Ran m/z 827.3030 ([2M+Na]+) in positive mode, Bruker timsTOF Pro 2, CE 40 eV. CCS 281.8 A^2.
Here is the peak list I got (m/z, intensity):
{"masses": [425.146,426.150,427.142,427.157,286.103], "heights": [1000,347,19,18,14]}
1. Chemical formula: C22H21F3N2O2
